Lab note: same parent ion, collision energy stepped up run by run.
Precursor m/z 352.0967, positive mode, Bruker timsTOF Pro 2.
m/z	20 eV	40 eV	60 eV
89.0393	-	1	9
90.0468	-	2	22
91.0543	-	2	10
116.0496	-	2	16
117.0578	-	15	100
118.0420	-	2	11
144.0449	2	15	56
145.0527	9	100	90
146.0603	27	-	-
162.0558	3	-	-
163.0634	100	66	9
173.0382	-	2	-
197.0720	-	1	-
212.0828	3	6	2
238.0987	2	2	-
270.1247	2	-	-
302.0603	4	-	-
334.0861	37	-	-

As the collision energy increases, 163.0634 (C9H9NO2+) gives way to 117.0578 (C8H7N+) as the dominant ion.
- Adduct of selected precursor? [M+H]+
- Which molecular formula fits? C15H17N3O5S
- What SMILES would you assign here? O=C(O)c1cccc2c1N(S(=O)(=O)c1cnn(CCOC)c1)CC2
